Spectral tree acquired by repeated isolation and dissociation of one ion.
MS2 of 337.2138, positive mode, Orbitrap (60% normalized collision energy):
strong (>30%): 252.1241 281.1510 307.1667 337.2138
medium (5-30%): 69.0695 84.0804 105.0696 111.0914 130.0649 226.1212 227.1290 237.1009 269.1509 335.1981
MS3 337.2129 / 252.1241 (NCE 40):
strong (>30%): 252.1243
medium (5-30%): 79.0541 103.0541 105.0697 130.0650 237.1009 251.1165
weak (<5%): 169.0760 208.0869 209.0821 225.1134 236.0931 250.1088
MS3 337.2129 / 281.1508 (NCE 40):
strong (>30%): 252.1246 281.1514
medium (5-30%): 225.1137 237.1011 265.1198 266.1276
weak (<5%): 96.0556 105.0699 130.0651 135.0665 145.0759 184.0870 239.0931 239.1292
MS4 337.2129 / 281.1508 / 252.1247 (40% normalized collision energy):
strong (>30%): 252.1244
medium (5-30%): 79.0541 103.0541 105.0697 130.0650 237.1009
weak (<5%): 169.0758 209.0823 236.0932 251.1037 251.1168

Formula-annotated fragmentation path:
C19H25N6+, minus C5H11N gives C14H14N5+
C19H25N6+, minus C4H8 gives C15H17N6+, minus CH3N gives C14H14N5+
- Adduct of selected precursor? [M+H]+
- Give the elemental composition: C19H24N6
- Enter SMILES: Cc1ccc(Nc2nc(N3CCCCC3)nc3c2cnn3C)c(C)c1
- Annotated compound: N-(2,4-dimethylphenyl)-1-methyl-6-(piperidin-1-yl)-1H-pyrazolo[3,4-d]pyrimidin-4-amine
